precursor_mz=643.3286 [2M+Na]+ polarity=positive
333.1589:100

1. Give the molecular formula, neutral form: C16H23FN2O3
2. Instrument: Bruker timsTOF Pro 2
3. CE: 20 eV
4. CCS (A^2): 236.5
